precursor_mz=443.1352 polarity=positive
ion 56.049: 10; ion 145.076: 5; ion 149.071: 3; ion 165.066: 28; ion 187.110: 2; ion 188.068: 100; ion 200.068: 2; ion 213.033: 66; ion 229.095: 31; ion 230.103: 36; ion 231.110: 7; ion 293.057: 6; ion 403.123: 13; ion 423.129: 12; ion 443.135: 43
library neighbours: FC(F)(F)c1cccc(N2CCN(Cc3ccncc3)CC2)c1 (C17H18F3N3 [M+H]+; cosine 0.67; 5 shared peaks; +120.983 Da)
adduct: [M+H]+
neutral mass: 442.1286
formula: C19H21F3N4O3S
fragments: 423.129 C19H21F2N4O3S+; 403.123 C19H20FN4O3S+; 229.095 C11H12F3N2+; 213.033 C8H9N2O3S+; 188.068 C9H9F3N+
smiles: O=C1NCCCn2cc(S(=O)(=O)N3CCN(c4cccc(C(F)(F)F)c4)CC3)cc21
name: 8-({4-[3-(TRIFLUOROMETHYL)PHENYL]PIPERAZIN-1-YL}SULFONYL)-1H,2H,3H,4H,5H-PYRROLO[1,2-A][1,4]DIAZEPIN-1-ONE
instrument: Orbitrap ID-X
collision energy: merged NCE 20/30/60
